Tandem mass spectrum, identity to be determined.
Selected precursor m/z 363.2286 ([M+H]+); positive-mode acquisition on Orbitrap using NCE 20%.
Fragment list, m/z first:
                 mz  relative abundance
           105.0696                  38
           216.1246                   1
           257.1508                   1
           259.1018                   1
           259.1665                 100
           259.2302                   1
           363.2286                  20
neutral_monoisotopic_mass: 362.2219
The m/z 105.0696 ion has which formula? C8H9+
Elemental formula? C21H26N6
In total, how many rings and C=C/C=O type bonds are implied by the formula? 12
Which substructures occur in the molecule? tertiary amine, benzene ring, piperazine, pyrazole, pyrimidine
Structure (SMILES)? Cc1cc(C)n(-c2cc(N3CCN(C(C)c4ccccc4)CC3)ncn2)n1
